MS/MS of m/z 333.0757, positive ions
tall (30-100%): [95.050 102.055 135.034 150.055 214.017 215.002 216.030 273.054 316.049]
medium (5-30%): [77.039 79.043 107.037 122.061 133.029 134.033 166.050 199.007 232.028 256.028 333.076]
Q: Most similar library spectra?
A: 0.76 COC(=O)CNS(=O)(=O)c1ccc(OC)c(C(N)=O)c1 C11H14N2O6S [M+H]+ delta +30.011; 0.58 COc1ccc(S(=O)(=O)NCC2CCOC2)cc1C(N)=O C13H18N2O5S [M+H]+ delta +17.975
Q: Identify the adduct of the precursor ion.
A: [M+H]+
Q: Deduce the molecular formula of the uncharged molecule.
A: C12H16N2O7S
Q: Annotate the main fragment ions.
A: 316.049 C12H14NO7S+, 273.054 C10H13N2O5S+, 214.017 C8H8NO4S+, 150.055 C8H8NO2+, 102.055 C4H8NO2+
Q: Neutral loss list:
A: H3N (ammonia) to 316.049
Q: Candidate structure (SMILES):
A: COC(=O)C(CO)NS(=O)(=O)c1ccc(OC)c(C(N)=O)c1
Q: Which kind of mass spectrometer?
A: Bruker timsTOF Pro 2
Q: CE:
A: stepped 20/40/60 eV
Q: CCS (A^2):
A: 171.8
